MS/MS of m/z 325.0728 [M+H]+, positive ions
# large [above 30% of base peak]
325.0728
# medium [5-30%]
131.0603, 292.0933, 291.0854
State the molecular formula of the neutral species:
C14H11F3N4S
Give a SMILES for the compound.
Cc1cc(C(F)(F)F)nc(SCc2nc3ccccc3[nH]2)n1
MS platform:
Orbitrap ID-X
Collision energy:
20% (normalized)
